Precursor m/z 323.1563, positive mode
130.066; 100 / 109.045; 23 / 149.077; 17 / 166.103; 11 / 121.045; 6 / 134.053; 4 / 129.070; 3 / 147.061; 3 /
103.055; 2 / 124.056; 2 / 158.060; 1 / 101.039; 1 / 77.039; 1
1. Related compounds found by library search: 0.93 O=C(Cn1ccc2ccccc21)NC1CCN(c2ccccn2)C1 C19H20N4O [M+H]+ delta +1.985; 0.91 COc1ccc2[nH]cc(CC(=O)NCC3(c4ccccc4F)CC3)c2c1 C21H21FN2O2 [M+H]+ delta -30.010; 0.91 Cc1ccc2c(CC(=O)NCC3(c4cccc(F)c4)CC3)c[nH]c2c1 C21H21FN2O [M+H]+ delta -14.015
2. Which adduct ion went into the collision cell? [M+H]+
3. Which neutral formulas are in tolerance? C11H22N4O7 (+0.5 ppm), C20H19FN2O (+2.7 ppm), C16H25ClF2O2 (-6.5 ppm), C9H19FN8O4 (-7.2 ppm); 39 CHNOPSFCl formulas within 10 ppm
4. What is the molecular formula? C20H19FN2O
5. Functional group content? amide; benzene ring; indole; aryl fluoride
6. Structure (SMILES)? O=C(Cc1c[nH]c2ccccc12)NCC1(c2cccc(F)c2)CC1
7. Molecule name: N-{[1-(3-fluorophenyl)cyclopropyl]methyl}-2-(1H-indol-3-yl)acetamide
8. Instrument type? Bruker timsTOF Pro 2
9. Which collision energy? 40 eV
10. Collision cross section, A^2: 174.2
